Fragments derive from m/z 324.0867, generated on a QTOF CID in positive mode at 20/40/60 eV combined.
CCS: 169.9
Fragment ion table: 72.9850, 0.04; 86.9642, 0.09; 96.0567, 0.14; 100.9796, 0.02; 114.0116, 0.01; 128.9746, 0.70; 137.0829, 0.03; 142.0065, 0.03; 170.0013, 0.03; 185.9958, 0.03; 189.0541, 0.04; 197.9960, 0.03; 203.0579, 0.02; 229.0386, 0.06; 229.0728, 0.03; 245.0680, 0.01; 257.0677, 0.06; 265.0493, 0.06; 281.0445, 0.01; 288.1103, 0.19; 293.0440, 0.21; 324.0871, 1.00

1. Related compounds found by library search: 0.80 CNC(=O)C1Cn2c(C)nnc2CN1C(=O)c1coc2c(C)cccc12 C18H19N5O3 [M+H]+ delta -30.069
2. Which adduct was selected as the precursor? [M+H]+
3. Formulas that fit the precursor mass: C9H15F2N7S2 (-1.3 ppm), C13H14ClN5O3 (+2.8 ppm), C11H10FN7O4 (+4.9 ppm), C9H18ClF3N3O2P (+5.3 ppm), C7H19Cl2N5O5 (+9.6 ppm); 71 CHNOPSFCl formulas within 10 ppm
4. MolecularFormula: C13H14ClN5O3
5. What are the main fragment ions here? 293.0440 C12H10ClN4O3+, 288.1103 C13H14N5O3+, 265.0493 C11H10ClN4O2+, 257.0677 C12H9N4O3+, 229.0386 C9H10ClN2O3+, 128.9746 C5H2ClO2+, 96.0567 C4H6N3+, 72.9850 C3H2Cl+
6. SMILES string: CNC(=O)C1Cn2c(C)nnc2CN1C(=O)c1ccoc1Cl
